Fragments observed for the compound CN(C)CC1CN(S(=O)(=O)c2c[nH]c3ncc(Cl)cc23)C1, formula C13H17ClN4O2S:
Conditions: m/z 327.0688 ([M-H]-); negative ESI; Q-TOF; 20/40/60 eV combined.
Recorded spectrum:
big peaks: 149.9990 [C7H3ClN2-] 327.0690 [C13H16ClN4O2S-]. mid-size peaks: 165.9940 213.9609 [C7H3ClN2O2S-]. small peaks: 77.9651 [NO2S-] 114.0226 [C7H2N2-] 241.9797 [C8H5ClN3O2S-].
CCS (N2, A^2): 169.2
